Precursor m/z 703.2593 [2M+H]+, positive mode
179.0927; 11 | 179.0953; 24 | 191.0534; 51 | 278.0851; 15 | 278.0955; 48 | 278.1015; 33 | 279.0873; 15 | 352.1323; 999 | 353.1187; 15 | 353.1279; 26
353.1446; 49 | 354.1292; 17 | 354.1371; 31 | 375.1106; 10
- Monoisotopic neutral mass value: 351.1253
- Which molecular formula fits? C16H21N3O4S
- Precursor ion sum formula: C32H43N6O8S2+
- Annotate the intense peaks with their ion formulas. 352.1323 C16H22N3O4S+; 278.0955 C13H16N3O2S+
- SMILES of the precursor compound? CCn1cc(S(=O)(=O)Nc2ccc(CC(C)C(=O)O)cc2)nc1C
- Identified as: 3-[4-(1-ethyl-2-methyl-1H-imidazole-4-sulfonamido)phenyl]-2-methylpropanoic acid
- MS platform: Bruker timsTOF Pro 2
- Energy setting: 40 eV
- Collision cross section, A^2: 246.9
